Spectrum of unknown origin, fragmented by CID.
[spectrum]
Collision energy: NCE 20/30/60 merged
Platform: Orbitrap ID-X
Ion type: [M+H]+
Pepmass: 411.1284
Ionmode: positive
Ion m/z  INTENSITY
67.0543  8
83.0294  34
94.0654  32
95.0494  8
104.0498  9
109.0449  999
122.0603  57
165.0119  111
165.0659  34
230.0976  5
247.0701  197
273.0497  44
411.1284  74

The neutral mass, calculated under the [M+H]+ assumption, is 411.1284 - 1.0073 = 410.1211 Da.
Formula: C21H19FN4O2S, -0.4 ppm, RDBE 14 (one of 102 candidates at 5 ppm).
With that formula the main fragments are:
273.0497 C14H10FN2OS+, loss of C7H10N2O
247.0701 C13H12FN2S+, loss of C8H8N2O2
165.0119 C7H5N2OS+, loss of C14H15FN2O
122.0603 C7H8NO+, loss of C14H12FN3OS
109.0449 C7H6F+, loss of C14H14N4O2S; fluorobenzyl
Putative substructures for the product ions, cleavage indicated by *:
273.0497 *C(=O)c1cc2c(C)nn(Cc3ccc(F)cc3)c2s1
247.0701 *c1cc2c(C)nn(Cc3ccc(F)cc3)c2s1
165.0119 *C(=O)c1cc2c(C)nn(*)c2s1
122.0603 *CCc1ccc(=O)[nH]c1
Our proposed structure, Cc1nn(Cc2ccc(F)cc2)c2sc(C(=O)NCCc3ccc(=O)[nH]c3)cc12, matches the formula C21H19FN4O2S.
